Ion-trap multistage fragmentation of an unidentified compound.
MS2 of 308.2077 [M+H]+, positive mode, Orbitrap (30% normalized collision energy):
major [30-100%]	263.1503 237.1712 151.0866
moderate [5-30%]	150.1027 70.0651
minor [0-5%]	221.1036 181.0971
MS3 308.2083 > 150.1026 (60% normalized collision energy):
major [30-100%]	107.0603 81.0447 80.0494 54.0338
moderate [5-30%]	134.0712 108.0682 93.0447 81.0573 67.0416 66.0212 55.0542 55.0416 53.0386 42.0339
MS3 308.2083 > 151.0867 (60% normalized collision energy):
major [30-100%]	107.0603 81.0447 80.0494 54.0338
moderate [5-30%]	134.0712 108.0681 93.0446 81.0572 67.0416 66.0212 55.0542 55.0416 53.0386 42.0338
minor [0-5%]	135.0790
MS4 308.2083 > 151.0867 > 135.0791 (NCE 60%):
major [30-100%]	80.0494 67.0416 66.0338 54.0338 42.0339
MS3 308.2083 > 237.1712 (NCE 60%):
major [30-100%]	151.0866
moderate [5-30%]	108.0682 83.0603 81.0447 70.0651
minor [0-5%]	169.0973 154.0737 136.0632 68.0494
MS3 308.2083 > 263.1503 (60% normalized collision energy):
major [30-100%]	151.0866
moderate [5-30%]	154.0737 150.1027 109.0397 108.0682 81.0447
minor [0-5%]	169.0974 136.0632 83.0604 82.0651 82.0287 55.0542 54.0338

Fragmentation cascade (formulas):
C15H26N5O2+ -(C7H14N2O2)-> C8H12N3+
C15H26N5O2+ -(C7H15N3O)-> C8H11N2O+
C15H26N5O2+ -(C3H5NO)-> C12H21N4O+
C15H26N5O2+ -(C2H7N)-> C13H19N4O2+
- Suggest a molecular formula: C15H25N5O2
- Structural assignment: CCNC(=O)N1CCC(NC(=O)c2cc(C(C)C)nn2C)C1
